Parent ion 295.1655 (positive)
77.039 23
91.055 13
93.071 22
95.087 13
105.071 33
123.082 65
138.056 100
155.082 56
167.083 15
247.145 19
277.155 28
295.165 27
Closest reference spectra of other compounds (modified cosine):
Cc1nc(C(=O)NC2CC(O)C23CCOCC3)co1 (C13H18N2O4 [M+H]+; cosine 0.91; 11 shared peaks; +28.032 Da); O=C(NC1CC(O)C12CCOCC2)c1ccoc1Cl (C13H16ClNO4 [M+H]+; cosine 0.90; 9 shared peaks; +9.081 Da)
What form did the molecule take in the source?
[M+H]+
Determine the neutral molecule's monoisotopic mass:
294.1580
Which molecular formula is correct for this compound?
C15H22N2O4
Parent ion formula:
C15H23N2O4+
Formula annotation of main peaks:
155.082 C7H11N2O2+, 138.056 C7H8NO2+, 123.082 C8H11O+
Structural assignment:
N(C(=O)c1cc(CCC)on1)C1CC(O)C12CCOCC2
Instrument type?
Bruker timsTOF Pro 2
CE:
stepped 20/40/60 eV
Collision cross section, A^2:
170.7
